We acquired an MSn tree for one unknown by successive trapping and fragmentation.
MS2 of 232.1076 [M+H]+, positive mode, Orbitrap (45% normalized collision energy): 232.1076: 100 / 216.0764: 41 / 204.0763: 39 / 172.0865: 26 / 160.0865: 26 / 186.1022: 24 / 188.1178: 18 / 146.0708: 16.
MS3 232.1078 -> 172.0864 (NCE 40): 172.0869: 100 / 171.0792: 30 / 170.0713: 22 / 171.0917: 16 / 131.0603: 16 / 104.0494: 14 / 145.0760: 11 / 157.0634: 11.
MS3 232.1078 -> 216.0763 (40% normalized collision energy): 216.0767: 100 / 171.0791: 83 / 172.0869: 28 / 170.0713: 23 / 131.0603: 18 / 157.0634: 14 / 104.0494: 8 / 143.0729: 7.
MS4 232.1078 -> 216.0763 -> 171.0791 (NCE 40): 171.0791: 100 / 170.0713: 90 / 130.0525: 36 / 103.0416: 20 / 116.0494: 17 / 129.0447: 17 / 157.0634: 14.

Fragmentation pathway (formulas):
C12H14N3O2+ -(C2H4O2)-> C10H10N3+
C12H14N3O2+ -(CH4)-> C11H10N3O2+ -(CHO2)-> C10H9N3+
{"formula": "C12H13N3O2", "smiles": "Cc1nn(C)c2nc(C3CC3)cc(C(=O)O)c12"}
